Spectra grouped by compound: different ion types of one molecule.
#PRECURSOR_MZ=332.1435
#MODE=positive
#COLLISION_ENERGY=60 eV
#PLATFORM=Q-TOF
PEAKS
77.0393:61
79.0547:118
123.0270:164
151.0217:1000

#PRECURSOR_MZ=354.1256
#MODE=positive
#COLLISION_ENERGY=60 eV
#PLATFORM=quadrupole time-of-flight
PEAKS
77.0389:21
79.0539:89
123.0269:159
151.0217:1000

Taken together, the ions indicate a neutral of 331.1362 from 332.1435 as [M+H]+; 331.1364 from 354.1256 as [M+Na]+.
- Empirical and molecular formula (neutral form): C17H21N3O2S
- Formula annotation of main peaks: from the [M+H]+ precursor, 151.0217 C8H7OS+; 123.0270 C7H7S+
- Which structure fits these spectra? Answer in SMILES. c12cc(C(=O)N3CCCC3c3noc(C(C)C)n3)sc1CCC2
